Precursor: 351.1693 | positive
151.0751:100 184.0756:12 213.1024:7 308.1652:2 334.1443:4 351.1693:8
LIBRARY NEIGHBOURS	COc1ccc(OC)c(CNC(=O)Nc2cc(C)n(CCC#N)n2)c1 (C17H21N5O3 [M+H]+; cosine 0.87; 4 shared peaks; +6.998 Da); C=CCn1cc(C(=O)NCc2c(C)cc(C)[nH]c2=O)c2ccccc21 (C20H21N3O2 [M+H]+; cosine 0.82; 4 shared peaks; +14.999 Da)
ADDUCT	[M+H]+
CANDIDATE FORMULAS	C16H22F4N2O2 (+0.8 ppm), C10H24F2N4O7 (+2.1 ppm), C21H22N2O3 (-2.9 ppm), C12H24FN6O3P (-3.2 ppm); 27 CHNOPSFCl formulas within 5 ppm
FORMULA	C21H22N2O3
FRAGMENTS	213.1024 C13H13N2O+; 184.0756 C12H10NO+; 151.0751 C9H11O2+
SMILES	COc1ccc(OC)c(CNC(=O)c2cc(-c3ccccc3)cn2C)c1
NAME	N-[(2,5-DIMETHOXYPHENYL)METHYL]-1-METHYL-4-PHENYL-1H-PYRROLE-2-CARBOXAMIDE
INSTRUMENT	Orbitrap ID-X
COLLISION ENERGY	NCE 15%
